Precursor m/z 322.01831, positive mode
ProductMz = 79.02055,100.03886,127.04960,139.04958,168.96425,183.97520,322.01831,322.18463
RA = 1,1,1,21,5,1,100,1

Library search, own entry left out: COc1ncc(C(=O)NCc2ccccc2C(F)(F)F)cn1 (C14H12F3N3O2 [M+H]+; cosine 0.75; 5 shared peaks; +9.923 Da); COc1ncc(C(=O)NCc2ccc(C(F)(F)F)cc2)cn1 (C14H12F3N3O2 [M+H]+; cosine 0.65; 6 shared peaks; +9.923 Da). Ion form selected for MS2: [M+H]+. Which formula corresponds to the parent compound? C13H12BrN3O2. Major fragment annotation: 168.96425 C7H6Br+; 139.04958 C6H7N2O2+. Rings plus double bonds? 9. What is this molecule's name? N-[(3-BROMOPHENYL)METHYL]-2-METHOXYPYRIMIDINE-5-CARBOXAMIDE. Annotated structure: COc1ncc(C(=O)NCc2cccc(Br)c2)cn1. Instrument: Orbitrap ID-X. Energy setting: NCE 20%.
